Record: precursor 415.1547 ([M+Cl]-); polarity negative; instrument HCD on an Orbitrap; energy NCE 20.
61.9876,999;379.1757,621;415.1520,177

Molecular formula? C21H24N4O3. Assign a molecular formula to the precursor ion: C21H24ClN4O3-. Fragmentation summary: 379.1757 C21H23N4O3-. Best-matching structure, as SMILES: O=C(CCNC(=O)C1CC(=O)N(Cc2ccccc2)C1)NCc1cccnc1.
